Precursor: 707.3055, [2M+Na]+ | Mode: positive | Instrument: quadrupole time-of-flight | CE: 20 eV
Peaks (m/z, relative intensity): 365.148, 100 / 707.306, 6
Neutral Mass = 342.1580
Formula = C19H22N2O4
Fragments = 365.148 C19H22N2NaO4+
